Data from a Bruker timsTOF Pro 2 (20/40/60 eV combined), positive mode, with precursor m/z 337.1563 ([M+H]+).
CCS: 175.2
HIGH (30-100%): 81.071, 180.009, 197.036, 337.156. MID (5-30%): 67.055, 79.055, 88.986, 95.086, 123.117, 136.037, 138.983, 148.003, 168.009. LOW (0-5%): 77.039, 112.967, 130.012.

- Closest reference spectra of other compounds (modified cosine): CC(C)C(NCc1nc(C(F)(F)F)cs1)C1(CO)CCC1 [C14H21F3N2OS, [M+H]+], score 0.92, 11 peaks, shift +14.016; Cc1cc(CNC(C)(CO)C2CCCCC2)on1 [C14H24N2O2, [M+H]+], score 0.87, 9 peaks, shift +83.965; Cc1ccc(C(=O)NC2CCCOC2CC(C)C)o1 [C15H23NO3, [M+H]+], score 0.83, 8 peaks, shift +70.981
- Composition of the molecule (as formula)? C15H23F3N2OS
- Which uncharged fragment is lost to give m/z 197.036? C9H16O
- RDBE: 4
- Best-matching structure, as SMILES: Cc1nc(C(F)(F)F)c(CNC(CCO)C2CCCCC2)s1
